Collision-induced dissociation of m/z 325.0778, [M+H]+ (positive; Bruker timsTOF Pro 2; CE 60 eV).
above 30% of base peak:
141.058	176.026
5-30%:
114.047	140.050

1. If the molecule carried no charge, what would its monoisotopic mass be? 324.0699
2. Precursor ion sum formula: C15H18ClN2O2S+
3. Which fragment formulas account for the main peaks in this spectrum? 176.026 C10H7ClN+, 141.058 C10H7N+, 140.050 C10H6N+
4. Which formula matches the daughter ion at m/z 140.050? C10H6N+
5. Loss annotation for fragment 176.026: C5H11NO2S
6. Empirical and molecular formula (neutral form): C15H17ClN2O2S
7. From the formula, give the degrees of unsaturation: 8
8. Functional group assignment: secondary amine, benzene ring, pyridine, aryl chloride
9. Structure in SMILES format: O=S1(=O)CCCC(NCc2c(Cl)ccc3cccnc23)C1
